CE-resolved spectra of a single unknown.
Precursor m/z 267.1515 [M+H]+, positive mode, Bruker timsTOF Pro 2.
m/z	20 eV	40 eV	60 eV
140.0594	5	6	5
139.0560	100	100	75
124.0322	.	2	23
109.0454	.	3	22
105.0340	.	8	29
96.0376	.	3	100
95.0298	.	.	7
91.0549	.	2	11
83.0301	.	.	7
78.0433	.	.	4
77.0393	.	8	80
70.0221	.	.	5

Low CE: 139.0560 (C8H8FO+) most intense. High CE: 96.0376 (C6H5F+) most intense.
{"fragments": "139.0560 C8H8FO+; 124.0322 C7H5FO+; 109.0454 C7H6F+; 105.0340 C7H5O+; 96.0376 C6H5F+", "formula": "C14H19FN2O2", "smiles": "COc1ccc(CNC2CCCCNC2=O)cc1F"}
